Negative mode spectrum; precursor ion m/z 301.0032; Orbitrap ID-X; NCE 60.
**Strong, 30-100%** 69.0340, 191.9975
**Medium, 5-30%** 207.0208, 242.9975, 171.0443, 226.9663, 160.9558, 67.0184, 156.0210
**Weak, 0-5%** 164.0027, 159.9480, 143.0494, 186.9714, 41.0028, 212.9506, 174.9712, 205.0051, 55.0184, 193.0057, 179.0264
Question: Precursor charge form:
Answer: [M-H]-
Question: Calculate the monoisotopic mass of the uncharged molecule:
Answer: 302.0113
Question: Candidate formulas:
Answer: C14H13Cl2FS (+1.9 ppm), C13H12Cl2O4 (-2.6 ppm), C11H10O8S (+2.8 ppm); 36 CHNOPSFCl formulas within 5 ppm
Question: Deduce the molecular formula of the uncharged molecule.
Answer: C13H12Cl2O4
Question: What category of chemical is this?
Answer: Phenoxyacetic acid derivatives
Question: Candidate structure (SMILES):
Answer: C=C(CC)C(=O)c1ccc(OCC(=O)O)c(Cl)c1Cl
Question: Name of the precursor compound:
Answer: Ethacrynic acid
